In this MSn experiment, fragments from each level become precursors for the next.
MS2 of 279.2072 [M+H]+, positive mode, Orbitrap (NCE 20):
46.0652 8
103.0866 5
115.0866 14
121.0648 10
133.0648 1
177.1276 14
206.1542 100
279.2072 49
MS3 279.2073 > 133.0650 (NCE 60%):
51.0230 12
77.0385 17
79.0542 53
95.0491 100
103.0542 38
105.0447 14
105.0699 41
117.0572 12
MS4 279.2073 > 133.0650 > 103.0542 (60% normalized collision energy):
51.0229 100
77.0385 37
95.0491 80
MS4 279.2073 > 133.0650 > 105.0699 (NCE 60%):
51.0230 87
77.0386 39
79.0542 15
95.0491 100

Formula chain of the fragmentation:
C16H27N2O2+ -(C7H18N2O)-> C9H9O+ -(CH2O)-> C8H7+
C16H27N2O2+ -(C7H18N2O)-> C9H9O+ -(CO)-> C8H9+
Anyone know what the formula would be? C16H26N2O2
Structure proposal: CCCCOc1cccc(CCNCC(=O)N(C)C)c1
Compound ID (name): Evenamide
